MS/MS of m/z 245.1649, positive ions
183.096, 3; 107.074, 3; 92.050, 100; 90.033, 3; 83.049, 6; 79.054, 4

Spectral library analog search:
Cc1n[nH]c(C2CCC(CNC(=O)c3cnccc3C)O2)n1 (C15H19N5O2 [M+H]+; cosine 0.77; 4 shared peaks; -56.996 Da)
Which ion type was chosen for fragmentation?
[M+H-H2O]+
Suggest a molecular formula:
C15H22N2O2
Best-matching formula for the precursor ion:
C15H21N2O+
Determine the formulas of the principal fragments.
92.050 C6H6N+; 83.049 C5H7O+; 79.054 C6H7+
Which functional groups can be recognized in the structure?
amide; alcohol; pyridine
Candidate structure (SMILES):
Cc1cccc(C(=O)NCC(O)C2CCCCC2)n1
Instrument:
Bruker timsTOF Pro 2
Which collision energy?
60 eV
CCS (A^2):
158.5
